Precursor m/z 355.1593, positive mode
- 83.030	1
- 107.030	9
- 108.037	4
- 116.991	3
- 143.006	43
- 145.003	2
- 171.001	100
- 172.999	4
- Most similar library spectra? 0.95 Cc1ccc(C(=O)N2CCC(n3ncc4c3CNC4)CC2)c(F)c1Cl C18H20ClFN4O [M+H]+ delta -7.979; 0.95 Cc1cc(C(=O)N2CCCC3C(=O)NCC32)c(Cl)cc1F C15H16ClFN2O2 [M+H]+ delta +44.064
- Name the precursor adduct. [M+H]+
- Which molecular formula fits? C18H24ClFN2O2
- Main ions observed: 171.001 C8H5ClFO+, 143.006 C7H5ClF+, 108.037 C7H5F+, 107.030 C7H4F+
- Which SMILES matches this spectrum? Cc1ccc(C(=O)N2CCC(C3CC(N)CCO3)CC2)c(F)c1Cl
- MS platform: Bruker timsTOF Pro 2
- Energy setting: 60 eV
- CCS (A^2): 180.7
